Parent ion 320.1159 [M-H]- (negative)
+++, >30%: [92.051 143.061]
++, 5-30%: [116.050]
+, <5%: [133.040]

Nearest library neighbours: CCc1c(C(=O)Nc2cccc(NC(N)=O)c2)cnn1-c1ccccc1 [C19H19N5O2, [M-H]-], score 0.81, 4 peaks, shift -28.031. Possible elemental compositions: C17H15N5O2 (+1.9 ppm), C13H20FNO7 (+2.5 ppm), C10H20FN7S2 (+8.1 ppm), C15H25Cl2NO2 (-9.5 ppm); 45 CHNOPSFCl formulas within 10 ppm. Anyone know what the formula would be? C17H15N5O2. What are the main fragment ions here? 143.061 C9H7N2-; 92.051 C6H6N-. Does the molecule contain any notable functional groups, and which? amide; urea; benzene ring; pyrazole. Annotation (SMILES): NC(=O)Nc1ccc(NC(=O)c2ccn(-c3ccccc3)n2)cc1. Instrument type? Bruker timsTOF Pro 2. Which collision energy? 40 eV. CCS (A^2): 187.5.
